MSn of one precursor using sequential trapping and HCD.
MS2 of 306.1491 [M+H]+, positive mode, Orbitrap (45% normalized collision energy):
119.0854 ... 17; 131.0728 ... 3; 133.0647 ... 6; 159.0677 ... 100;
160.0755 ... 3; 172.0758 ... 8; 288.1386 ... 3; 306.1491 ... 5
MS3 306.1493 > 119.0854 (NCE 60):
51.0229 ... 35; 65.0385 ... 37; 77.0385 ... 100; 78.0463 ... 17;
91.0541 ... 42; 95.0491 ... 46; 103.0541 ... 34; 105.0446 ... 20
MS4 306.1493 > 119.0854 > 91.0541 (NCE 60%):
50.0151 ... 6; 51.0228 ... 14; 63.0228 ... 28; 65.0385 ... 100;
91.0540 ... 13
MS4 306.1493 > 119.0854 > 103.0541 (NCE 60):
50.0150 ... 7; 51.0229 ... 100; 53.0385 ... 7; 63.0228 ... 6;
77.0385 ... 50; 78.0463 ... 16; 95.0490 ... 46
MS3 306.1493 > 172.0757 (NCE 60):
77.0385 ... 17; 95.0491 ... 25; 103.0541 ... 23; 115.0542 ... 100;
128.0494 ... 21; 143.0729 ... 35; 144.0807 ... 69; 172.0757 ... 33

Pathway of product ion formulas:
C20H20NO2+ -(C11H9NO2)-> C9H11+ -(C2H4)-> C7H7+
C20H20NO2+ -(C11H9NO2)-> C9H11+ -(CH4)-> C8H7+
C20H20NO2+ -(C9H10O)-> C11H10NO+
Question: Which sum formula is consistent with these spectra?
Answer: C20H19NO2
Question: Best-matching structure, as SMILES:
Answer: Cc1ccc2cccc(OCC(=O)c3ccc(C)c(C)c3)c2n1
